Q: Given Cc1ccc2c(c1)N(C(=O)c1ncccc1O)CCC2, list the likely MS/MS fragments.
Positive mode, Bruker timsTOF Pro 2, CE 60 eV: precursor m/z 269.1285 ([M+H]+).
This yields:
strong (>30%): 94.0296 [C5H4NO+] 120.0813 [C8H10N+]
medium (5-30%): 77.0394 [C6H5+] 91.0552 [C7H7+] 93.0708 [C7H9+] 131.0733 [C9H9N+] 132.0815 [C9H10N+] 146.0969 [C10H12N+]
weak (<5%): 112.0400 117.0577 [C8H7N+] 130.0658 [C9H8N+] 133.0890 [C9H11N+]
